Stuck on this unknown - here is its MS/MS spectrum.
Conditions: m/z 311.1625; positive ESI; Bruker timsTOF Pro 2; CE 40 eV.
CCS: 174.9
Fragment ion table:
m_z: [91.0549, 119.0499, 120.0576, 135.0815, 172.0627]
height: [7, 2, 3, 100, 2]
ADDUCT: [M+H]+
FORMULA: C16H18N6O
SMILES: COc1ccc(CNc2ncnc(-n3cccn3)c2N)cc1C
